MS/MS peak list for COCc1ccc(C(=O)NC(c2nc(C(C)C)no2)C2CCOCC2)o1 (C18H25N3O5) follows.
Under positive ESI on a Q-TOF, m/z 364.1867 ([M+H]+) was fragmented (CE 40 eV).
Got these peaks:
139.040:100% 111.045:40% 97.065:17% 83.050:11% 109.029:6% 124.039:6% 81.034:5% 138.056:3% 192.102:3% 156.066:2%
